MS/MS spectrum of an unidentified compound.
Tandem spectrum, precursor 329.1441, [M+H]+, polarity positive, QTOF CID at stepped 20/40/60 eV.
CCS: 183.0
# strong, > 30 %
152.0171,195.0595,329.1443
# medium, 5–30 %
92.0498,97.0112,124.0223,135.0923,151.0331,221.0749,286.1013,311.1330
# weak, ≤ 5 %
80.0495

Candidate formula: C17H20N4OS
Please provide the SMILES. O=C(c1csc(C2CC2)n1)N1CCN(Cc2ccccn2)CC1
